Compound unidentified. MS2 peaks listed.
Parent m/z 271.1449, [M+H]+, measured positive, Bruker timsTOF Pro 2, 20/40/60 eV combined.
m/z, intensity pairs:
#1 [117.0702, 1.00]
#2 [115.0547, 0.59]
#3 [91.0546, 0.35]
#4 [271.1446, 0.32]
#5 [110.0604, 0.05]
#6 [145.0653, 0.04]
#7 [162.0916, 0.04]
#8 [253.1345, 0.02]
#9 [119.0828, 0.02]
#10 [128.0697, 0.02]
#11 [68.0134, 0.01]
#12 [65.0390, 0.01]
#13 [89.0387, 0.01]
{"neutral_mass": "270.1368", "precursor_ion": "C16H19N2O2+", "fragments": "117.0702 C9H9+, 115.0547 C9H7+, 91.0546 C7H7+", "formula": "C16H18N2O2", "rdbe": "9", "groups": "benzene ring", "smiles": "c1ccc(C2(c3nc(CC4CCCO4)no3)CC2)cc1"}
